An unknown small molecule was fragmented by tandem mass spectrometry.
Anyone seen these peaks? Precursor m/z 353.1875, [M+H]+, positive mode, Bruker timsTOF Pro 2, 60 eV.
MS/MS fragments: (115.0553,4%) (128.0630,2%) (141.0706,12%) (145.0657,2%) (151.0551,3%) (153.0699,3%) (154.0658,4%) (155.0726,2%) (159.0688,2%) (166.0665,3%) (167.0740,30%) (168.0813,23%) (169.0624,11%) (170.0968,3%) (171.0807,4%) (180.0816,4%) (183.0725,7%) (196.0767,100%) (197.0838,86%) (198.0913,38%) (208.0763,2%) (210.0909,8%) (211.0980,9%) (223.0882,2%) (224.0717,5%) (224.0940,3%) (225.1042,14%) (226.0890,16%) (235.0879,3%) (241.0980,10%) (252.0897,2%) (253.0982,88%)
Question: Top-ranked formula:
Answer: C21H24N2O3
Question: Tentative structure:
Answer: COC1(CCNC(=O)c2cncc(-c3ccc4c(c3)CCO4)c2)CCC1
